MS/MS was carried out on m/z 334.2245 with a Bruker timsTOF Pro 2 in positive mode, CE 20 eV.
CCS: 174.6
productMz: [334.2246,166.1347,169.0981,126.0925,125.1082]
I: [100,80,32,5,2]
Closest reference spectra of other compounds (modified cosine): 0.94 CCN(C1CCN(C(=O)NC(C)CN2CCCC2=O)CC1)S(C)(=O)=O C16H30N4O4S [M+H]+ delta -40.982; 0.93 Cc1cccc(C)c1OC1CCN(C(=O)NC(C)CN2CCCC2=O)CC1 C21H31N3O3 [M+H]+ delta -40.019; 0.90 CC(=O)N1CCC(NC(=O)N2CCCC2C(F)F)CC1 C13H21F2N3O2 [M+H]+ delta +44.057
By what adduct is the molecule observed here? [M+H]+
Neutral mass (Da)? 333.2165
Formulas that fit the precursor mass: C17H27N5O2 (+2.2 ppm), C16H32ClN3O2 (-3.2 ppm), C12H27F4N5O (+6.2 ppm), C14H28F5N3 (-9.3 ppm); 13 CHNOPSFCl formulas within 10 ppm
Neutral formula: C17H27N5O2
Canonical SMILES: CC(CN1CCCC1=O)NC(=O)N1CCC(c2cncn2C)CC1
